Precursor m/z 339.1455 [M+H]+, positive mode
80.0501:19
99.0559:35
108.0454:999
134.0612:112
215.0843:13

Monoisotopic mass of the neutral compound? 338.1379
Q: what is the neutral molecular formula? C18H18N4O3
Which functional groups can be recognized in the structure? amide; lactam; benzene ring; piperazine
In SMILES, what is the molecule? [nH]1ccc(C(=O)N2CCNC(=O)C2Cc2nc3ccccc3o2)c1C
Instrument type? Bruker timsTOF Pro 2
Energy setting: 40 eV
CCS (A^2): 179.4
